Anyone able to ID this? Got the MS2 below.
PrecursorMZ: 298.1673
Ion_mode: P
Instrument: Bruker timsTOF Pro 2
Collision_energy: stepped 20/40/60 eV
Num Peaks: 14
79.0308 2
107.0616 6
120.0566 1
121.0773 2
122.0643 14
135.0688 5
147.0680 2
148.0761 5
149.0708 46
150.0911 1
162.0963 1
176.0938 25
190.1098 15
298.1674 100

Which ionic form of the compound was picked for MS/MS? [M+H]+. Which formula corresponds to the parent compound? C16H19N5O. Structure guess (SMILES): Cc1ccccc1OC(C)CNc1ccc2nnc(C)n2n1.
